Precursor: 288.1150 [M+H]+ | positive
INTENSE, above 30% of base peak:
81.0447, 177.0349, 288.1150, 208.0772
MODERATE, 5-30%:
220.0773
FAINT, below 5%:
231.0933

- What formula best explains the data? C15H14FN3O2
- The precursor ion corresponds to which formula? C15H15FN3O2+
- Can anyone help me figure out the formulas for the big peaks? 220.0773 C12H11FNO2+; 208.0772 C11H11FNO2+; 177.0349 C10H6FO2+; 81.0447 C4H5N2+
- Molecular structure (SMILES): c12cc(F)ccc1oc(C(=O)N(C)Cc1cn[nH]c1)c2C
- Instrument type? Orbitrap ID-X
- Energy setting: 20% (normalized)
